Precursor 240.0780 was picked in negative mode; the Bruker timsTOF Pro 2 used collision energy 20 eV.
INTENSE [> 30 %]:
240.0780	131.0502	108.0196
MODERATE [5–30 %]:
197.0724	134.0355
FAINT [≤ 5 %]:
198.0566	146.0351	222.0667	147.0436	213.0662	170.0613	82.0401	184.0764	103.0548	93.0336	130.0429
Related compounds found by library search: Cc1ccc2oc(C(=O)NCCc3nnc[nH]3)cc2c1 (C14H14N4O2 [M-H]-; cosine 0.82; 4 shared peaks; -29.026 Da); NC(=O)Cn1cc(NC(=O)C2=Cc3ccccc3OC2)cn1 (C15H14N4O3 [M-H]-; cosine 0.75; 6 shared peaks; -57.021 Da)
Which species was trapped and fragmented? [M-H]-
Which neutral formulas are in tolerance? C13H11N3O2 (+0.6 ppm), C11H16NO3P (-6.2 ppm), C6H16FN5S2 (+9.0 ppm); 14 CHNOPSFCl formulas within 10 ppm
Molecular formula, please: C13H11N3O2
Exercise: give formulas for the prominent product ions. 197.0724 C12H9N2O-; 146.0351 C7H4N3O-; 134.0355 C6H4N3O-; 131.0502 C9H7O-; 108.0196 C4H2N3O-
Moieties: amide, benzene ring, pyrazole
Top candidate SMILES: C1(C(=O)Nc2cc[nH]n2)=Cc2ccccc2OC1
